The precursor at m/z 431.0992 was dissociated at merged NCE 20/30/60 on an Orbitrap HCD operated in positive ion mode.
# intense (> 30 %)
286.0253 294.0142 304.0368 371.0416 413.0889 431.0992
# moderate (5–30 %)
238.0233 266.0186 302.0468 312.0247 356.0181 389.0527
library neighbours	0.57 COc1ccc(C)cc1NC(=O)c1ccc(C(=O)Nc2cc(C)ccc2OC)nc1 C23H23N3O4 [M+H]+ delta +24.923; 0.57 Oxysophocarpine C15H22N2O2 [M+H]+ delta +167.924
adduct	[M+H]+
candidate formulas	C17H17F3N4O4S (-0.8 ppm), C12H20F6N4O2S2 (-2.9 ppm), C11H22ClF3N4O6S (+4.3 ppm); 160 CHNOPSFCl formulas within 5 ppm
formula	C17H17F3N4O4S
precursor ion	C17H18F3N4O4S+
fragments	413.0889 C17H16F3N4O3S+, 389.0527 C14H12F3N4O4S+, 371.0416 C14H10F3N4O3S+
neutral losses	H2O (water) to 413.0889, C3H6 (propene) to 389.0527
smiles	Cc1[nH]nc(C(F)(F)F)c1Cc1sc2c(c1C(=O)O)c(=O)n(C)c(=O)n2C(C)C
